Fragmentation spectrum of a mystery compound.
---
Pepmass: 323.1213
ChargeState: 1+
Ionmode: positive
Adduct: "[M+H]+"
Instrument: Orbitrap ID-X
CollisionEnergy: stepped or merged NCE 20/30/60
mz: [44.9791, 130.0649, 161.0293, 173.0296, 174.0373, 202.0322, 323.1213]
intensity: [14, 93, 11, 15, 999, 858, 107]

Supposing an [M+H]+ ion, M works out to 323.1213 - 1.0073 = 322.1140 Da.
Elemental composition C19H18N2OS (+0.1 ppm, RDBE 12), picked from 30 formulas within 5 ppm.
Assign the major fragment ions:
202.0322 C11H8NOS+, loss of C8H11N
174.0373 C10H8NS+, loss of C9H11NO
130.0649 C9H8N+, loss of C10H11NOS
Each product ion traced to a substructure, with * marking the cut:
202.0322 *C(=O)CSc1cccc2cccnc12
174.0373 *CSc1cccc2cccnc12
130.0649 *c1cccc2cccnc12
The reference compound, N(C(=O)CSc1cccc2cccnc12)c1c(C)cccc1C, has the formula C19H18N2OS.
